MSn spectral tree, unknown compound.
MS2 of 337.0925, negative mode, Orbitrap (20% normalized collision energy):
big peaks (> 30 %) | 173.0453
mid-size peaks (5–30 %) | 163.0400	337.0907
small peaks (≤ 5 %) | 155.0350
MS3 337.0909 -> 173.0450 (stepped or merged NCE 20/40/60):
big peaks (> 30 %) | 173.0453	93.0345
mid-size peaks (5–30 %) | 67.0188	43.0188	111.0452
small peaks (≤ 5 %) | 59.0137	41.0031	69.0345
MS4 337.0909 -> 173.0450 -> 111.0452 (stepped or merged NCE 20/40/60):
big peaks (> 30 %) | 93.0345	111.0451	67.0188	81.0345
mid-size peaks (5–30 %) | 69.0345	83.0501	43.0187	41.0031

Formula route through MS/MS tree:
C16H17O8- -(C9H8O3)-> C7H9O5- -(CH2O3)-> C6H7O2-
Q: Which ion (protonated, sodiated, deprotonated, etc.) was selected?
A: [M-H]-
Q: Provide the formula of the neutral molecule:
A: C16H18O8
Q: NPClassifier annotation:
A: Shikimates and Phenylpropanoids; Phenylpropanoids (C6-C3); Cinnamic acids and derivatives
Q: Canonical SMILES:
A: O=C(C=Cc1ccc(O)cc1)OC1C(O)CC(O)(C(=O)O)CC1O
Q: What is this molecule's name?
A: 4-p-Coumaroylquinic acid
